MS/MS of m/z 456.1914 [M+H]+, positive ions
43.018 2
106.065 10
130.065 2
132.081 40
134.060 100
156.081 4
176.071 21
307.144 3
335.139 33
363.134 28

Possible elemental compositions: C27H25N3O4 (-0.8 ppm), C19H32ClF6NS (-1.5 ppm), C25H24F3N3O2 (+4.5 ppm), C18H32F2N3O4PS (+4.8 ppm); 100 CHNOPSFCl formulas within 5 ppm. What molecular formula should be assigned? C27H25N3O4. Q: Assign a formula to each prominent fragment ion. 363.134 C21H19N2O4+; 335.139 C20H19N2O3+; 176.071 C10H10NO2+; 134.060 C8H8NO+; 132.081 C9H10N+. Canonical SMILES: CC(=O)N1CC(C(=O)N2c3ccccc3CCC2C(=O)Nc2ccccc2)Oc2ccccc21. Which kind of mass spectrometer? Orbitrap ID-X. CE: merged NCE 15/20/60.
